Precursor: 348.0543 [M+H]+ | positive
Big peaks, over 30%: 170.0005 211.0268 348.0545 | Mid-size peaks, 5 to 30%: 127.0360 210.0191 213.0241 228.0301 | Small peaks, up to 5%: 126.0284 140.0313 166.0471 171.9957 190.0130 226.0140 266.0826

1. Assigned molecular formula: C14H15F2NO3S2
2. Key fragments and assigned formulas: 228.0301 C10H11FNS2+
3. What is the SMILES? CC(CO)CS(=O)(=O)Cc1nc(-c2c(F)cccc2F)cs1
4. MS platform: Bruker timsTOF Pro 2
5. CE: 20/40/60 eV combined
6. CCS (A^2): 171.3
